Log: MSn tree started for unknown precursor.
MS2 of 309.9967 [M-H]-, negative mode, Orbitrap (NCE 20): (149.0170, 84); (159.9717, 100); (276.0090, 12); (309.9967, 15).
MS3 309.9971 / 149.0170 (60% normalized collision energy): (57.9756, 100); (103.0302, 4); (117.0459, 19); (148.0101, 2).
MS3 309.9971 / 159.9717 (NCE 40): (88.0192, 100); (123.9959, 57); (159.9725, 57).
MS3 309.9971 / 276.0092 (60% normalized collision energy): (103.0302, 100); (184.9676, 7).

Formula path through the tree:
C13H10Cl2N3S-, minus C7H6N2S gives C6H4Cl2N-
C13H10Cl2N3S-, minus H2S gives C13H8Cl2N3-
{"formula": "C13H11Cl2N3S", "smiles": "c1ccc(CN=C(S)Nc2ccc(Cl)c(Cl)c2)cn1"}
